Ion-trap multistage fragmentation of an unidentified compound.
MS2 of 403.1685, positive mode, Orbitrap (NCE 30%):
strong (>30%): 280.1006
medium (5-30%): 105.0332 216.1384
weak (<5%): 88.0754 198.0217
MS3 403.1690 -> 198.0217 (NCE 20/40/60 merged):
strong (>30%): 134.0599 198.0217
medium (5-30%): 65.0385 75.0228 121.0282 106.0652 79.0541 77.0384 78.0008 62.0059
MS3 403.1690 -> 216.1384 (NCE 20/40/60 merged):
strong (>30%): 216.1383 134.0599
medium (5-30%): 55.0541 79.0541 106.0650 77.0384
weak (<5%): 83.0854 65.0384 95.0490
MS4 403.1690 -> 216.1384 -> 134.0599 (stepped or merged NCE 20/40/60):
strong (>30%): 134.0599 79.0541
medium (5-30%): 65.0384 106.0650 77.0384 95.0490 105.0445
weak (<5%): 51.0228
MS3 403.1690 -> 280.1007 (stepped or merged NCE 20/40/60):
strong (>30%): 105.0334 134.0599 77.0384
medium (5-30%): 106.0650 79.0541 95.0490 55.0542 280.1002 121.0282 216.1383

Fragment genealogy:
C21H27N2O4S+ -(C13H19NO)-> C8H8NO3S+
C21H27N2O4S+ -(C7H9NO)-> C14H18NO3S+
{"adduct": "[M+H]+", "formula": "C21H26N2O4S", "smiles": "COc1ccccc1NC(=O)c1ccc(S(=O)(=O)N(C)C2CCCCC2)cc1"}
